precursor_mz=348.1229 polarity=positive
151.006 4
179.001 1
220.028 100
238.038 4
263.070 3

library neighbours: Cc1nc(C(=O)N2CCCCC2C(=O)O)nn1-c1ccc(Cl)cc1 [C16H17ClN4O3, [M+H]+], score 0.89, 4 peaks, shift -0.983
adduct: [M+H]+
neutral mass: 347.1149
formula: C16H18ClN5O2
fragments: 220.028 C10H7ClN3O+
smiles: c1(C(=O)N(C)CC(=O)NC2CC2)nc(C)n(-c2ccccc2Cl)n1
instrument: Bruker timsTOF Pro 2
collision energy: 40 eV
ccs: 181.9
